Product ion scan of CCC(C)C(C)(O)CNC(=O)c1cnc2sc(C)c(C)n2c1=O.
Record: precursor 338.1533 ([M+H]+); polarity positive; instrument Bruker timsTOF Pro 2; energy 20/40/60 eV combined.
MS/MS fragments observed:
139.0326 431 C6H7N2S+
207.0227 999 C9H7N2O2S+
224.0493 93 C9H10N3O2S+
236.0489 24 C10H10N3O2S+
320.1428 260 C16H22N3O2S+
Collision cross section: 178.1
